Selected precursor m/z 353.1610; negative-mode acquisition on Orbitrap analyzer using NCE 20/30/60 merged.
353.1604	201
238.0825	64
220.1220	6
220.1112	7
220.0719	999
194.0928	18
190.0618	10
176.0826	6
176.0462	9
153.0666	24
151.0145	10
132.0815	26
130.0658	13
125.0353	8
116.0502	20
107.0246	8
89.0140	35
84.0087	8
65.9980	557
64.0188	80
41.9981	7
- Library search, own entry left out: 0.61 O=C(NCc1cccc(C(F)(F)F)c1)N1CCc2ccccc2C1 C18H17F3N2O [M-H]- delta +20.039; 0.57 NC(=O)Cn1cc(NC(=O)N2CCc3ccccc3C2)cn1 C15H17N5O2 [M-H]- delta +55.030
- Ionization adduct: [M-H]-
- Uncharged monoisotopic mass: 354.1692
- Empirical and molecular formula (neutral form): C19H22N4O3
- Assign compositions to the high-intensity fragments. 220.0719 C10H10N3O3-; 89.0140 C5HN2-; 64.0188 C4H2N-
- Enter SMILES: CC1Cc2ccccc2N1C(=O)Cc1nc(=O)cc(N2CCOCC2)[nH]1
